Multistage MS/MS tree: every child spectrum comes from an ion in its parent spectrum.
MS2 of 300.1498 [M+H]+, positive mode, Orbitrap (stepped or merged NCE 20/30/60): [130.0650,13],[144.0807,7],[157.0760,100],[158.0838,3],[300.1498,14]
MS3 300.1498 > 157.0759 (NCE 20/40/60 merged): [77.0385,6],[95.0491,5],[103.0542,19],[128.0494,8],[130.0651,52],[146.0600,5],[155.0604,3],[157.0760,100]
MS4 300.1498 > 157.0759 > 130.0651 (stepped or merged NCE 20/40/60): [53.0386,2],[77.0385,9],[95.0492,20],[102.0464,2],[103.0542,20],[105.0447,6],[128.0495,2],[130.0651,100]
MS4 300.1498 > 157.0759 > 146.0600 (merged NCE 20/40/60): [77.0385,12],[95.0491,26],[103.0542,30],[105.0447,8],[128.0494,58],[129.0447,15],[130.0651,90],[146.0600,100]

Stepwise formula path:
C20H18N3+ -(C10H9N)-> C10H9N2+ -(CHN)-> C9H8N+
Q: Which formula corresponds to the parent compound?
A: C20H17N3
Q: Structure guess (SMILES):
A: c1cc2ccccc2nc1CNCc1ccc2ccccc2n1
Q: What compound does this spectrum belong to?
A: bis(quinolylmethyl)amine
